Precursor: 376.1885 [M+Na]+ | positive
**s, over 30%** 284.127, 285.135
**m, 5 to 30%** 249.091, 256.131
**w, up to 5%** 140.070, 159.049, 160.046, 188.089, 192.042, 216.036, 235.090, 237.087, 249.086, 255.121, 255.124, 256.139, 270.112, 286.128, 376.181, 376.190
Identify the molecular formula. C22H27NO3
Write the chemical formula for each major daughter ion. 285.135 C17H19NO3+, 270.112 C16H16NO3+, 255.124 C16H17NO2+
Proposed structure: COc1cc(CNC(=O)C2CCCCC2)ccc1OCc1ccccc1
MS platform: Bruker timsTOF Pro 2
Energy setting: 40 eV
Collision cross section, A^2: 185.8
